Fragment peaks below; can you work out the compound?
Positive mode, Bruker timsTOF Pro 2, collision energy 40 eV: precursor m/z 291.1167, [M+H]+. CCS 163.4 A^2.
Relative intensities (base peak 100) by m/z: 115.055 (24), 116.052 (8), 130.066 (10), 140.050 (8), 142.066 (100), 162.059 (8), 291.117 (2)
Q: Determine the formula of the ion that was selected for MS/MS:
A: C15H19N2O2S+
Q: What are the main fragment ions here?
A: 162.059 C6H12NO2S+; 142.066 C10H8N+; 140.050 C10H6N+; 130.066 C9H8N+; 116.052 C5H10NS+
Q: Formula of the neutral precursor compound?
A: C15H18N2O2S
Q: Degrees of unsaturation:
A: 8
Q: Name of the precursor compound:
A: 2-methyl-4-[(quinolin-2-yl)methyl]-1lambda6-thiomorpholine-1,1-dione
Q: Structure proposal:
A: O=S1(=O)CCN(Cc2ccc3ccccc3n2)CC1C
